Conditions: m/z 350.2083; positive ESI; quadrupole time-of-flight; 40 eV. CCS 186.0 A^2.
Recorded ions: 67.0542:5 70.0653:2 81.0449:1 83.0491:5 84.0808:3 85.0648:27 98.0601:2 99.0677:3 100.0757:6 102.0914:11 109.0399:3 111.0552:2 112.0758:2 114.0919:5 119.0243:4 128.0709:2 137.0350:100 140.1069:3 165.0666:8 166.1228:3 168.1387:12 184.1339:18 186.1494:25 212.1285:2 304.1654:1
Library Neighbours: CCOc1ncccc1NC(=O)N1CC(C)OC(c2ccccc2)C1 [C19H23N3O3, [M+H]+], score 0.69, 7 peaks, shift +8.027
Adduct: [M+H]+
Candidate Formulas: C11H24F5N7 (-0.9 ppm), C18H27N3O4 (+2.5 ppm), C16H26F3N3O2 (+9.5 ppm); 29 CHNOPSFCl formulas within 10 ppm
Formula: C18H27N3O4
Precursor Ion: C18H28N3O4+
Name: 1-(2-ethoxypyridin-3-yl)-3,3-bis[(oxolan-2-yl)methyl]urea
Smiles: CCOc1ncccc1NC(=O)N(CC1CCCO1)CC1CCCO1
